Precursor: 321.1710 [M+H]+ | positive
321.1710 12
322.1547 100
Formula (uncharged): C19H20N4O
Instrument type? Orbitrap ID-X
Energy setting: NCE 20%
